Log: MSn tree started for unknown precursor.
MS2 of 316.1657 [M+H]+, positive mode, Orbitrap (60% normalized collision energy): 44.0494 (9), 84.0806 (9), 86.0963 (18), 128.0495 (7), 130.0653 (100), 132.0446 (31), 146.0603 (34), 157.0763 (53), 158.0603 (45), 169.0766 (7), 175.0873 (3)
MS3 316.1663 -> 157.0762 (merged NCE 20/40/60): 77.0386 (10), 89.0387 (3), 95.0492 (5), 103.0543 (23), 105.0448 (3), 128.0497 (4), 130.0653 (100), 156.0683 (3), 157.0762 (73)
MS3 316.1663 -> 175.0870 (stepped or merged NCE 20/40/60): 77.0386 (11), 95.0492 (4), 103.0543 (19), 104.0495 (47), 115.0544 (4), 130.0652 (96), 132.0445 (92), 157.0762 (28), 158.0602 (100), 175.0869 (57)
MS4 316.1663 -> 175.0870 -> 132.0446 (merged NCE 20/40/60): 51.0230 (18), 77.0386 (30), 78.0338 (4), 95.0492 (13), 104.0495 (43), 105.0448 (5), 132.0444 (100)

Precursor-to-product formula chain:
C17H22N3O3+ -(C7H13NO3)-> C10H9N2+
C17H22N3O3+ -(C7H11NO2)-> C10H11N2O+ -(C2H5N)-> C8H6NO+
Write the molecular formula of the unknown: C17H21N3O3. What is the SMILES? CC(C)CC1NC(=O)C2CC3(O)c4ccccc4NC3N2C1=O.
